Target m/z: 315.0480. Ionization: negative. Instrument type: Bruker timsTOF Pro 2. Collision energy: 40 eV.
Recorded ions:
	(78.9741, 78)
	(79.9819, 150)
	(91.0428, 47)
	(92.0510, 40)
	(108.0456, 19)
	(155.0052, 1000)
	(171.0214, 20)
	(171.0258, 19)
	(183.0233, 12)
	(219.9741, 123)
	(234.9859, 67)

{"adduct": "[M-H]-", "neutral_mass": "316.0551", "fragments": "234.9859 C6H7N2O4S2-; 219.9741 C6H6NO4S2-; 155.0052 C6H5NO2S-; 79.9819 H2NO2S-; 78.9741 HNO2S-", "formula": "C12H16N2O4S2", "rdbe": "6", "groups": "sulfonamide, benzene ring", "smiles": "CC1=CCN(S(=O)(=O)c2cccc(S(N)(=O)=O)c2)CC1"}
